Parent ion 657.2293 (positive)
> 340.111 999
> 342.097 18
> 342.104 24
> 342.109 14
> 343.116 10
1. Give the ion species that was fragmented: [2M+Na]+
2. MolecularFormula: C16H19N3O2S
3. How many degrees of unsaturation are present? 9
4. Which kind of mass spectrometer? Bruker timsTOF Pro 2
5. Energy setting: 40 eV
6. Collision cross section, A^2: 272.4
